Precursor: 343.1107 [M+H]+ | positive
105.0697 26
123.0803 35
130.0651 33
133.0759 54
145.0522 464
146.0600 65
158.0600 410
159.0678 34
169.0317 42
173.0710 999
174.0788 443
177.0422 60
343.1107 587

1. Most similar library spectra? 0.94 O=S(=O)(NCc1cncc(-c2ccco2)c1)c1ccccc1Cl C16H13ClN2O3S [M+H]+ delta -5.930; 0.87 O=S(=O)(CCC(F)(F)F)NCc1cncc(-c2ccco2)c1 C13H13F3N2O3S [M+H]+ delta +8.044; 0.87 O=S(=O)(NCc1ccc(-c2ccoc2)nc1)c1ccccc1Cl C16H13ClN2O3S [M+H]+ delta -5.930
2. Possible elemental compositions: C17H20ClFO4 (0.0 ppm), C10H19F5N2O3S (-0.7 ppm), C18H18N2O3S (-1.1 ppm), C16H12F2N6O (-1.9 ppm), C13H18F4N2O2S (+2.7 ppm); 44 CHNOPSFCl formulas within 5 ppm
3. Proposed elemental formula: C18H18N2O3S
4. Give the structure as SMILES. Cc1ccc(S(=O)(=O)NCc2cncc(-c3ccco3)c2)cc1C
5. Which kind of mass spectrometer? Orbitrap ID-X
6. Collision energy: 45% (normalized)
